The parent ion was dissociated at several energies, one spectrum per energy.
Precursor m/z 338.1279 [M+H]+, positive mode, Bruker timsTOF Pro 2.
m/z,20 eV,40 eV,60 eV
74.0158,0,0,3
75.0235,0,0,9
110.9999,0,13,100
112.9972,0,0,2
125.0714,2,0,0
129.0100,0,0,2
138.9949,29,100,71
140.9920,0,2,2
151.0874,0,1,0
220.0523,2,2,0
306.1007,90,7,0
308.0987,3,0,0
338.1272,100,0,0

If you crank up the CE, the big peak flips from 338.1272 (C16H21ClN3O3+) to 110.9999 (C6H4Cl+).
{"formula": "C16H20ClN3O3", "smiles": "COCCN1C(=O)NC2CN(C(=O)c3ccc(Cl)cc3)CCC21"}
